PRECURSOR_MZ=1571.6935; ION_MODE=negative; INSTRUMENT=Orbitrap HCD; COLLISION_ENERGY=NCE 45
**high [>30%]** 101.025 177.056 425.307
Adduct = [M-H]-
Formula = C75H112O35
Smiles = COc1ccc(C=CC(=O)OC2C(C)OC(OC(=O)C34CCC(C)(C)CC3C3=CCC5C6(C)CC(O)C(OC7OC(CO)C(O)C(O)C7O)C(C)(C(=O)O)C6CCC5(C)C3(CO)CC4)C(OC3OC(C)C(OC4OCC(OC5OC(CO)C(O)C(O)C5O)C(O)C4O)C(O)C3O)C2OC2OC(C)C(O)C(O)C2O)cc1
Name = Senegin III
Main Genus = Polygala
